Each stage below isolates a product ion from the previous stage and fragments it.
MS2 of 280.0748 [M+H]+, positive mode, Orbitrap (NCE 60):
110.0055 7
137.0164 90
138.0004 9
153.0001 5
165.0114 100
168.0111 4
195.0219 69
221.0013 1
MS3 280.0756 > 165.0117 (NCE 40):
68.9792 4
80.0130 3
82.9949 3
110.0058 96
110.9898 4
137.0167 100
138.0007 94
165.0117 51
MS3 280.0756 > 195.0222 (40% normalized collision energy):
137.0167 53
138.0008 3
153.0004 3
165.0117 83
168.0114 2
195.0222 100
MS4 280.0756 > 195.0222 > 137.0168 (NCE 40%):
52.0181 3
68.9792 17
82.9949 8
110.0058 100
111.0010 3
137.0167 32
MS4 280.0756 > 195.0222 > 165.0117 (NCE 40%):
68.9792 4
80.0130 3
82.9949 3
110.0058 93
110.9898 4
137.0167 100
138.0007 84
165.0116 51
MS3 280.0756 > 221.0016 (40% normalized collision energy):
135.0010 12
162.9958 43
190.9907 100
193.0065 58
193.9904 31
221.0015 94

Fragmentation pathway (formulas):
C12H14N3O3S+ -(C5H9NO2)-> C7H5N2OS+
C12H14N3O3S+ -(C4H7NO)-> C8H7N2O2S+ -(C2H2O2)-> C6H5N2S+
C12H14N3O3S+ -(C4H7NO)-> C8H7N2O2S+ -(CH2O)-> C7H5N2OS+
C12H14N3O3S+ -(C3H9N)-> C9H5N2O3S+
- Which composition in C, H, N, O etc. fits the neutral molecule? C12H13N3O3S
- Please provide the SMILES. CC(C)NC(=O)Nc1nc2cc3c(cc2s1)OCO3
